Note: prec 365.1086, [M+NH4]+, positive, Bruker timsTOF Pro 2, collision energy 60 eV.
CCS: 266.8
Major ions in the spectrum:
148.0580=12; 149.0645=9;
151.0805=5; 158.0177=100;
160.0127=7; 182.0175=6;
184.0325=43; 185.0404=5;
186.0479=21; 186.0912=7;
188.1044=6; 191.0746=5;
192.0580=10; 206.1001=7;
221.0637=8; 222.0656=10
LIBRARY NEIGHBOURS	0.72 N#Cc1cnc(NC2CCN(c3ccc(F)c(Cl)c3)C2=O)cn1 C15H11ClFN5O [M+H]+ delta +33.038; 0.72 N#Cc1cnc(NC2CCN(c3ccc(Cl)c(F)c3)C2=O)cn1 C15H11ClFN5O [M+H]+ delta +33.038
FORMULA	C15H19ClFNO3S
FRAGMENTS	192.0580 C11H11ClN+; 186.0912 C12H12NO+; 186.0479 C9H10ClFN+; 184.0325 C9H8ClFN+; 182.0175 C9H6ClFN+; 158.0177 C7H6ClFN+
SMILES	C1Cc2cc(Cl)cc(F)c2N(C(=O)C(C)S(=O)(=O)C(C)C)C1
